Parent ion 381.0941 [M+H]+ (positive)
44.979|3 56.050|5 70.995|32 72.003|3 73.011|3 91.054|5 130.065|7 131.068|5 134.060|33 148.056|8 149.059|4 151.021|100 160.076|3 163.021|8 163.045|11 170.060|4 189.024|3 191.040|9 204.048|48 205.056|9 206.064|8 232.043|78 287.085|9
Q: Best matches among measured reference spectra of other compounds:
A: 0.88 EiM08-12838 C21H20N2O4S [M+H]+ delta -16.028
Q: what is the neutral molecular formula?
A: C17H20N2O4S2
Q: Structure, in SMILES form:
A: COc1cccc(-c2nc(C)c(C(=O)NC(CCSC)C(=O)O)s2)c1
Q: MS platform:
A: Orbitrap ID-X
Q: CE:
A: NCE 60
